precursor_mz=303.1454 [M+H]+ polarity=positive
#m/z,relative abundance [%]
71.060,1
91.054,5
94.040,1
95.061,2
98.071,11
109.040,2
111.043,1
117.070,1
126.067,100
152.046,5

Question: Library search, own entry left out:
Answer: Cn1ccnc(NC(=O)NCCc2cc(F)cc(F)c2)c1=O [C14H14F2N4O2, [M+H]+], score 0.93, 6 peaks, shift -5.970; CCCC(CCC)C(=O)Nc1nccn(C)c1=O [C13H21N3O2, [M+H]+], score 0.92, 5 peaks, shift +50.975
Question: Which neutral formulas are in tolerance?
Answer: C7H20ClFN8O2 (-0.2 ppm), C15H18N4O3 (+0.8 ppm), C7H23ClN8OS (-7.6 ppm), C8H23N4O6P (+8.6 ppm); 34 CHNOPSFCl formulas within 10 ppm
Question: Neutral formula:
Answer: C15H18N4O3
Question: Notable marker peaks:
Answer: 91.054 = benzyl/tropylium
Question: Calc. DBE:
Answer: 9
Question: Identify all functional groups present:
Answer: alcohol, urea, benzene ring
Question: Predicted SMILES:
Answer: Cn1ccnc(NC(=O)NC(CO)Cc2ccccc2)c1=O
Question: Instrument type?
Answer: Bruker timsTOF Pro 2
Question: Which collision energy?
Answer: 40 eV
Question: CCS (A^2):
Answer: 168.6
